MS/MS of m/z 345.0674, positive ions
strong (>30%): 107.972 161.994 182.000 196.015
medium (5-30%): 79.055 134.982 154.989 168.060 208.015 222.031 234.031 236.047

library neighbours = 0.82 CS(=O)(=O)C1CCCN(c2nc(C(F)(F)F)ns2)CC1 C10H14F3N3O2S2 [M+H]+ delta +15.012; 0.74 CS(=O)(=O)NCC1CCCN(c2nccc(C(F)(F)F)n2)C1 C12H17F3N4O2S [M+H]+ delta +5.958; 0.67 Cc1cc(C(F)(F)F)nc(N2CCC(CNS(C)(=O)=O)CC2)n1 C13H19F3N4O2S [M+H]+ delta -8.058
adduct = [M+H]+
neutral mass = 344.0589
formula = C10H15F3N4O2S2
precursor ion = C10H16F3N4O2S2+
fragments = 196.015 C5H5F3N3S+; 182.000 C4H3F3N3S+; 161.994 C4H2F2N3S+
smiles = CS(=O)(=O)NCC1CCCN(c2nc(C(F)(F)F)ns2)C1
name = N-({1-[3-(trifluoromethyl)-1,2,4-thiadiazol-5-yl]piperidin-3-yl}methyl)methanesulfonamide
instrument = Bruker timsTOF Pro 2
collision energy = 60 eV
ccs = 162.7
